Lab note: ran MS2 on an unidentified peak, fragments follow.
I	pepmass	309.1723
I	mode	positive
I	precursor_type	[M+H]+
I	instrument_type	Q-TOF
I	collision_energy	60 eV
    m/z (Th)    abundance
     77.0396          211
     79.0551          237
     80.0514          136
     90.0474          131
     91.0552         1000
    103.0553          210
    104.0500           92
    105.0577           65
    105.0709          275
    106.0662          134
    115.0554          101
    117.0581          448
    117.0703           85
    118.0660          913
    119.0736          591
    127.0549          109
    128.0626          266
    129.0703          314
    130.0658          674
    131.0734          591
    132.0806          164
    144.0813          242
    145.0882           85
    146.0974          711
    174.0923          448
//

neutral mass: 308.1637
precursor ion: C18H21N4O+
fragments: 174.0923 C11H12NO+; 146.0974 C10H12N+; 131.0734 C9H9N+; 130.0658 C9H8N+; 119.0736 C8H9N+; 118.0660 C8H8N+; 117.0581 C8H7N+; 91.0552 C7H7+
formula: C18H20N4O
rdbe: 11
smiles: O=C1CCCN1c1cccc(CNc2ccnc(C3CC3)n2)c1
